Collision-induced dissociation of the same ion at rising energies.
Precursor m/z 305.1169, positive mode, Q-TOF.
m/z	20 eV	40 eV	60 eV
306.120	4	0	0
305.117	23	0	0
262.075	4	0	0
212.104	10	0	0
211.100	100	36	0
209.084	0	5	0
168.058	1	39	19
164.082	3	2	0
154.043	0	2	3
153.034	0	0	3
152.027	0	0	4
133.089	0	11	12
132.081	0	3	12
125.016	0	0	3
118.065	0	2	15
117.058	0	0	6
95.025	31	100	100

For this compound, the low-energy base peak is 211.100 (C11H16ClN2+) and the high-energy base peak is 95.025 (C4H3N2O+).
adduct: [M+H]+
fragments: 211.100 C11H16ClN2+; 168.058 C9H11ClN+; 133.089 C9H11N+; 132.081 C9H10N+; 118.065 C8H8N+; 95.025 C4H3N2O+
formula: C15H17ClN4O
smiles: Cc1ccc(Cl)cc1N1CCN(C(=O)c2cn[nH]c2)CC1
